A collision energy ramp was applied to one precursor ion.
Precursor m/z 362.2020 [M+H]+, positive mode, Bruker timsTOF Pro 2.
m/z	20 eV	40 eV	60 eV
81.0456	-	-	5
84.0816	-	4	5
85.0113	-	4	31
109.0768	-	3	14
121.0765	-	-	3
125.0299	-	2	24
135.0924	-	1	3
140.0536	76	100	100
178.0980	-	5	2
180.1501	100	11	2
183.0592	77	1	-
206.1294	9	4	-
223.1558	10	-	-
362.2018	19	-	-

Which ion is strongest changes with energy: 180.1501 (C10H18N3+) at the low end, 140.0536 (C7H10NS+) at the high end.
formula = C18H27N5OS
smiles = CCc1nc(C(C)NC(=O)N2CCC(c3cnn(CC)c3)CC2)cs1
name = N-[1-(2-ethyl-1,3-thiazol-4-yl)ethyl]-4-(1-ethyl-1H-pyrazol-4-yl)piperidine-1-carboxamide
